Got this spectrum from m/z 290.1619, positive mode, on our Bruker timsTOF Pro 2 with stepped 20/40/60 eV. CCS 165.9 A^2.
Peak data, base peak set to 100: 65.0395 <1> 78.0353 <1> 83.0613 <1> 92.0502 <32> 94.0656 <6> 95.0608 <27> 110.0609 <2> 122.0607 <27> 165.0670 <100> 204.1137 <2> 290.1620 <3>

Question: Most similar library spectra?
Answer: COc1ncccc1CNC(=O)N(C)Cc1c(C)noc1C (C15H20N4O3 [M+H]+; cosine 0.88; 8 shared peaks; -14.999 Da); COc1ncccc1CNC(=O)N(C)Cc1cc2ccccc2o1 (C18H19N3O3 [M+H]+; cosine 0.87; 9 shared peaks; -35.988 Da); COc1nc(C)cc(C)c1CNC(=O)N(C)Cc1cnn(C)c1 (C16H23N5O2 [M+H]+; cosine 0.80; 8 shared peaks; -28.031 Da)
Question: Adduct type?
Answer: [M+H]+
Question: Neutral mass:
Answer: 289.1539
Question: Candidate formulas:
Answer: C9H22F3N5S (-0.6 ppm), C14H19N5O2 (+2.6 ppm), C12H24N3O3P (-3.1 ppm), C8H21F2N5O4 (-5.3 ppm), C9H20ClN9 (+5.5 ppm); 13 CHNOPSFCl formulas within 10 ppm
Question: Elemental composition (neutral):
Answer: C14H19N5O2
Question: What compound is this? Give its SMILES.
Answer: c1(CNC(=O)N(C)Cc2cnn(C)c2)cccnc1OC
Question: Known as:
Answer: 1-[(2-methoxypyridin-3-yl)methyl]-3-methyl-3-[(1-methyl-1H-pyrazol-4-yl)methyl]urea
